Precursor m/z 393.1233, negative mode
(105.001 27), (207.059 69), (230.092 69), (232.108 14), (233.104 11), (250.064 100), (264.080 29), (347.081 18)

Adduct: [M-H]-
Neutral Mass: 394.1311
Formula: C17H22N4O5S
Fragments: 347.081 C15H15N4O4S-, 264.080 C12H14N3O2S-, 250.064 C11H12N3O2S-
Groups: ester; amide; thioether; pyridine; pyrimidine
Smiles: CCOC(=O)CNC(=O)CSc1c(CC)cnc2c1c(=O)n(C)c(=O)n2C
Instrument: Orbitrap ID-X
Collision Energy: NCE 30
